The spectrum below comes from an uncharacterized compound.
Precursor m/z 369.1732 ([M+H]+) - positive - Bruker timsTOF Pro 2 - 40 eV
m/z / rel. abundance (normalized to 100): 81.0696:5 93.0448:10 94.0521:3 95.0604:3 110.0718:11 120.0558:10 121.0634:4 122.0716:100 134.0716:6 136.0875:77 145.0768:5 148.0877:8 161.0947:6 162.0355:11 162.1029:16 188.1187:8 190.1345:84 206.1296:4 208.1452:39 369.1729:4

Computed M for [M+H]+: 369.1732 - 1.0073 = 368.1659
Of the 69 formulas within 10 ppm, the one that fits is C20H21FN4O2 (+2.9 ppm, RDBE 12).
Candidate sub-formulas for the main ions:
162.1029 C9H12N3+, loss of C11H10FNO2
162.0355 C9H5FNO+, loss of C11H17N3O
122.0716 C6H8N3+, loss of C14H14FNO2
120.0558 C6H6N3+, loss of C14H16FNO2
93.0448 C5H5N2+, loss of C15H17FN2O2
Possible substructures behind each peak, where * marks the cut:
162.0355 *C(=O)c1cc2c(F)cccc2[nH]1
93.0448 *Nc1cccnc1*
Confirmed: O=C(Nc1cccnc1N1CCC(CO)CC1)c1cc2c(F)cccc2[nH]1 (C20H21FN4O2).
Positional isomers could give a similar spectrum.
